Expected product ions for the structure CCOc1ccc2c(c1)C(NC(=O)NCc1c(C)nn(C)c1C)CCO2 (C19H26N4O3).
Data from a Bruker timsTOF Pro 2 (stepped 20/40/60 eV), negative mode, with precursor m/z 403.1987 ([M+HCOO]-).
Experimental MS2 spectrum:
134.0238 : 29
163.0636 : 100
192.1027 : 51
193.0996 : 2
218.0786 : 2
357.1934 : 52
403.1915 : 6
CCS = 205.9
